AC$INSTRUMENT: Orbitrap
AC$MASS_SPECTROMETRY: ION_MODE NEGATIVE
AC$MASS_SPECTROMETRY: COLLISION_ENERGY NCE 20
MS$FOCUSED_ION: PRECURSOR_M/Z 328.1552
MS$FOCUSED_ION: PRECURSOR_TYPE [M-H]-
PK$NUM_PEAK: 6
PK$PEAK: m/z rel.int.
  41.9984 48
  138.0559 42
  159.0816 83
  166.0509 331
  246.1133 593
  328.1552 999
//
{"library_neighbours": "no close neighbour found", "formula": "C19H23NO4", "fragments": "246.1133 C14H16NO3-, 166.0509 C8H8NO3-, 159.0816 C11H11O-, 138.0559 C7H8NO2-, 41.9984 CNO-", "diagnostic_ions": "41.9984 = cyanate", "smiles": "Cc1ccc(C(O)CNC(=O)C2(c3ccccc3)CCOCC2)o1"}
